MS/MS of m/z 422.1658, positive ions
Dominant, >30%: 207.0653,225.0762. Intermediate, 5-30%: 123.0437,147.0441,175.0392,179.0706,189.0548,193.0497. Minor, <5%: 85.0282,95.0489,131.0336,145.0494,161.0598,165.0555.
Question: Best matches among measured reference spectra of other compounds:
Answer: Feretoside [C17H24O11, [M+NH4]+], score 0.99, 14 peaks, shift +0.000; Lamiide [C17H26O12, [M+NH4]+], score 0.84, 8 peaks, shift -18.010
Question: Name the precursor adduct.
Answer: [M+NH4]+
Question: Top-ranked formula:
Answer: C17H24O11
Question: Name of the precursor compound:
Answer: Gardenoside
Question: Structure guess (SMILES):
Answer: C(O)C1(O)C=CC2C(C(=O)OC)=COC(OC3OC(CO)C(O)C(O)C3O)C21
Question: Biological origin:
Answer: Gardenia jasminoides, Galium mollugo and 5 more
Question: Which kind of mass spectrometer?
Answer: Orbitrap ID-X
Question: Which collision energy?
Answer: NCE 20
